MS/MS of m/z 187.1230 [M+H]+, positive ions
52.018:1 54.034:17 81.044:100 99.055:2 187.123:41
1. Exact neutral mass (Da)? 186.1157
2. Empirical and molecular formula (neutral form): C12H14N2
3. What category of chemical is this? Benzenoids > Benzene and substituted derivatives > Xylenes
4. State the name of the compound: Detomidine
5. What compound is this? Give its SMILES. [nH]1cncc1Cc1cccc(C)c1C
6. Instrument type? Orbitrap ID-X
7. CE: stepped or merged NCE 20/30/45/60
